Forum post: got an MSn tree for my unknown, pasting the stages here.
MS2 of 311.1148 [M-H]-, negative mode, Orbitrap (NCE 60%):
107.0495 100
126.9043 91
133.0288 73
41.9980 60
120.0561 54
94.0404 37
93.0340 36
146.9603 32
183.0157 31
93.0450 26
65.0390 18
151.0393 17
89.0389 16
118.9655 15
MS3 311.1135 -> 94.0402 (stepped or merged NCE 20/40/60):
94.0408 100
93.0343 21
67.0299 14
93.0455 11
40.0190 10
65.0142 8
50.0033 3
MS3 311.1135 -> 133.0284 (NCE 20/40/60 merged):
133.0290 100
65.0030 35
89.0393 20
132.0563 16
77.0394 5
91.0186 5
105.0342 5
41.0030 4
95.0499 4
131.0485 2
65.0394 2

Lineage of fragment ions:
C16H15N4O3- -(C12H11NO3)-> C4H4N3-
{"formula": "C16H16N4O3", "smiles": "O=C(Cc1ccc2c(c1)OCO2)N1CC(Nc2ccncn2)C1"}
